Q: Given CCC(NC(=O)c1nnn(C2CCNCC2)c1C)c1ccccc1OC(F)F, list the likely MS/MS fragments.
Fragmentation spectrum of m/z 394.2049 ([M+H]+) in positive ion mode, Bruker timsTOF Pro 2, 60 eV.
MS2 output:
ProductMz,I(rel),assignment
82.065,24,C5H8N+
84.081,59,C5H10N+
91.055,25,C7H7+
109.045,100,C7H6F+
115.055,24,C9H7+
117.070,24,C9H9+
136.077,27,
157.046,22,C8H7F2O+
